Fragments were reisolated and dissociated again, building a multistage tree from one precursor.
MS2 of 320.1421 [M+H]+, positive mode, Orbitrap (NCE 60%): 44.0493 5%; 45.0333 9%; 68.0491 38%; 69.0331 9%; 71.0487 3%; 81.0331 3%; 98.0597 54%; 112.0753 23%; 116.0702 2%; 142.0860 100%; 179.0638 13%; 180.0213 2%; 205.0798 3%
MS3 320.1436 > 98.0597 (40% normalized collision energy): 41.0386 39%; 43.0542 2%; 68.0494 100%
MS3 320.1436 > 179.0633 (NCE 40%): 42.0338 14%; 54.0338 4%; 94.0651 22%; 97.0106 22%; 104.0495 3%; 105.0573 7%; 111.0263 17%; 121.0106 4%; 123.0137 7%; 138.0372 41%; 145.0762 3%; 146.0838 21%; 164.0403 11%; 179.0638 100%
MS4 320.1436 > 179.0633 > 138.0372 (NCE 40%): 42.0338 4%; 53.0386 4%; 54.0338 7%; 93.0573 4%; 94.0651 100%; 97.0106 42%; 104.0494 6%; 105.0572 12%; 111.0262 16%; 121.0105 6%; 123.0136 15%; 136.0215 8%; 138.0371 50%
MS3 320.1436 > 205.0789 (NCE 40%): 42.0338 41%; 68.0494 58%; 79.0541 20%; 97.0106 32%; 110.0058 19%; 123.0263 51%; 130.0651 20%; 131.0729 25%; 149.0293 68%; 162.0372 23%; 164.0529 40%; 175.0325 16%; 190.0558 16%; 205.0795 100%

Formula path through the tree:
C16H22N3O2S+ -(C11H14N2OS)-> C5H8NO+
C16H22N3O2S+ -(C7H11NO2)-> C9H11N2S+ -(C2H3N)-> C7H8NS+
C16H22N3O2S+ -(C5H9NO2)-> C11H13N2S+
formula	C16H21N3O2S
smiles	Cc1nn(CCNC(=O)C2CCOC2)c(C)c1-c1cccs1
